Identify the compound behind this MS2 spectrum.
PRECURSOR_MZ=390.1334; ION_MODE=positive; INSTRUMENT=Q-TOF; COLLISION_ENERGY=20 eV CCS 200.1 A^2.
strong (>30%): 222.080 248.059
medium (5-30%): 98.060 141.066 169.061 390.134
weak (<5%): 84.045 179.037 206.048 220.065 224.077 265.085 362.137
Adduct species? [M+H]+. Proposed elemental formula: C18H20ClN5O3. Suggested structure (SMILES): CN1C(=O)CCC(NC(=O)N2CCN(c3ccc(C#N)cc3Cl)CC2)C1=O.
